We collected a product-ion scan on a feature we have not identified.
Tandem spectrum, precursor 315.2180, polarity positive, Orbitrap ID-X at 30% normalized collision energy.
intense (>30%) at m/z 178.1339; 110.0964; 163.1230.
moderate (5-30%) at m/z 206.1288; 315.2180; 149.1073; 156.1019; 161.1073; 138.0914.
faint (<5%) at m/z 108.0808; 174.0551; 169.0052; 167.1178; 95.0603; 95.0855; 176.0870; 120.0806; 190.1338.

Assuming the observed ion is [M+H]+, M is 315.2180 - 1.0073 = 314.2107 Da.
How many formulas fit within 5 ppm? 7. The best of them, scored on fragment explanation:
C18H26N4O +0.2 ppm, 93%
C10H28ClFN8 -0.7 ppm, 8%
C8H24F2N10O +1.5 ppm, 61%
C18H34S2 +1.7 ppm, 0%
C15H27FN4O2 -3.4 ppm, 85%
On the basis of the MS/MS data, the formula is C18H26N4O (+0.2 ppm; 8 rings and double bonds).
The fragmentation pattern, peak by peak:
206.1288 C11H16N3O+, loss of C7H11N
178.1339 C10H16N3+, loss of C8H11NO
163.1230 C10H15N2+, loss of C8H12N2O
161.1073 C10H13N2+, loss of C8H14N2O
149.1073 C9H13N2+, loss of C9H14N2O
138.0914 C8H12NO+, loss of C10H15N3
110.0964 C7H12N+, loss of C11H15N3O
The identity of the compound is CN(C)c1nccc2c1CN(C(=O)C13CCCC1NCC3)CC2, formula C18H26N4O.
